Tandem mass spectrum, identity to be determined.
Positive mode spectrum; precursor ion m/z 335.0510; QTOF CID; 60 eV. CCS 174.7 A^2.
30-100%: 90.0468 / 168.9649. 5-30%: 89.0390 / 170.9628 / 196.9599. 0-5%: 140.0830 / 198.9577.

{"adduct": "[M+H]+", "neutral_mass": "334.0429", "precursor_ion": "C14H16BrN4O+", "formula": "C14H15BrN4O", "rdbe": "9", "smiles": "Cc1cc(Br)cc(C(=O)Nc2nnc3n2CCCC3)c1"}
